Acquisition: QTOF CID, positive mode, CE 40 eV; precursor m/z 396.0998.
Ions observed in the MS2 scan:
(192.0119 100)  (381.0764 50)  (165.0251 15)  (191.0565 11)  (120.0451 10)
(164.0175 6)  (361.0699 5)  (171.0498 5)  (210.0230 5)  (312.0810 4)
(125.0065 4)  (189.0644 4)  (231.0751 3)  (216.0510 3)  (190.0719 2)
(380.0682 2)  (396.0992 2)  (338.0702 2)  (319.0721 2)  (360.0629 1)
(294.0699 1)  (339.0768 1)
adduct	[M+H]+
formula	C18H16F3N3O2S
smiles	Cc1ccc(-c2nc(C(=O)Nc3ccc(N(C)C)cc3C(F)(F)F)cs2)o1
